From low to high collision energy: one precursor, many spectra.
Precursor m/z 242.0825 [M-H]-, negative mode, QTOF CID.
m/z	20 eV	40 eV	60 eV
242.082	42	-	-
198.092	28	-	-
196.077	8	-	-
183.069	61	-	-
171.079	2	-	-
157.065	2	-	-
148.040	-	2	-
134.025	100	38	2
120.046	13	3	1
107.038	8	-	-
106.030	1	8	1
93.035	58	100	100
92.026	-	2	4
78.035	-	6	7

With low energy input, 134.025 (C7H4NO2-) is the prominent product ion; with high energy input, 93.035 (C6H5O-) is.
{"formula": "C14H13NO3", "smiles": "c1cc(O)ccc1N(C)C(=O)Oc1ccccc1", "name": "phenyl N-(4-hydroxyphenyl)-N-methylcarbamate"}
